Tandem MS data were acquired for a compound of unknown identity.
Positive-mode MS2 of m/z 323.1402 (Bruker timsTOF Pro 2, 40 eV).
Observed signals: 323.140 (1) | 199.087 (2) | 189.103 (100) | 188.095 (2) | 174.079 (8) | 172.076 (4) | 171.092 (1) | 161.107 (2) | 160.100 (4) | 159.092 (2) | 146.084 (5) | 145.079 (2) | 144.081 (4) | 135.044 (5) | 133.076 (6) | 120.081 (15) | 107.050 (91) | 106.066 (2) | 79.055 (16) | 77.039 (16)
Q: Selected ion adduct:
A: [M+H]+
Q: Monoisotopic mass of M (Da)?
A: 322.1317
Q: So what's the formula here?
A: C19H18N2O3
Q: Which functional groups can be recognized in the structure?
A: amide; phenol; benzene ring
Q: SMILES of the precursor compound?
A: Cc1coc(-c2ccc(C)c(NC(=O)Cc3ccccc3O)c2)n1
